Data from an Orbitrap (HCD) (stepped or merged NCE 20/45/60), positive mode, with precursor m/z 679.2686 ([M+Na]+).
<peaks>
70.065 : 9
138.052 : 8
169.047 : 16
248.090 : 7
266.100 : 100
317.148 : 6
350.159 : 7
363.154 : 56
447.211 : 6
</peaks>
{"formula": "C30H44N2O14", "fragments": "363.154 C16H24N2NaO6+, 266.100 C11H17NNaO5+, 169.047 C6H10NaO4+, 138.052 C5H9NNaO2+, 70.065 C4H8N+", "groups": "ester, amide, pyrrolidine", "smiles": "O=C(OCOC(=O)C1CCCN1C(=O)CCCCC(=O)N1CCCC1C(=O)OCOC(=O)OC1CCOCC1)OC1CCOCC1", "name": "amyloid P-IN-1"}
